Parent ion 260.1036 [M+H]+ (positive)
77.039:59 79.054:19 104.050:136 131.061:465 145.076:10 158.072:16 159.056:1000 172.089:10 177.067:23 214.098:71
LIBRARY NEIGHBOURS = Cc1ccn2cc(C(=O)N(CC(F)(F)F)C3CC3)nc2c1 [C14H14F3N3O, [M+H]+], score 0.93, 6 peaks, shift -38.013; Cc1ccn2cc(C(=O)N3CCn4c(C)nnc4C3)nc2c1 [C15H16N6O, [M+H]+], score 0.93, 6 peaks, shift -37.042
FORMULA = C13H13N3O3
FRAGMENTS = 214.098 C12H12N3O+; 159.056 C9H7N2O+; 131.061 C8H7N2+
RDBE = 9
GROUPS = carboxylic acid; amide; pyridine; imidazole
SMILES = Cc1ccn2cc(C(=O)NC3(C(=O)O)CC3)nc2c1
NAME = 1-{7-methylimidazo[1,2-a]pyridine-2-amido}cyclopropane-1-carboxylic acid
INSTRUMENT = Bruker timsTOF Pro 2
COLLISION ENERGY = 40 eV
CCS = 160.7
